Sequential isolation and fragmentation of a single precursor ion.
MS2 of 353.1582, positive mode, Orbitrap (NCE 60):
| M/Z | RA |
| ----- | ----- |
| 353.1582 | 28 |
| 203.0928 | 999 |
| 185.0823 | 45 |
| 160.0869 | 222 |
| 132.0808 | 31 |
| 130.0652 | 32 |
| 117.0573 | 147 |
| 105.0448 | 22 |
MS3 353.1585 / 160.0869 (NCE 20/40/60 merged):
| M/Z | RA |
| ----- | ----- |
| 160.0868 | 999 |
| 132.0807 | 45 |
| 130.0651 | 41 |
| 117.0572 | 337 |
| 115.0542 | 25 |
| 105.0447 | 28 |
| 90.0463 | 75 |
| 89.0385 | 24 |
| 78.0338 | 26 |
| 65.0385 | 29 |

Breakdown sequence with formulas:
C17H20F3N4O+, minus C8H10F3NO gives C9H10N3+
Adduct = [M+H]+
Formula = C17H19F3N4O
Smiles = Cn1nc(-c2cccnc2)cc1C(=O)NC1(C(F)(F)F)CCCCC1
